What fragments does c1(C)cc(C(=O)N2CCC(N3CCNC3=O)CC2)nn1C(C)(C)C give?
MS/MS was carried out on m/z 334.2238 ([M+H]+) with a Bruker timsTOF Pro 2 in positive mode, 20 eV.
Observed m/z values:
+++ >30%:
278.162, 334.225
++ 5-30%:
170.130, 192.114
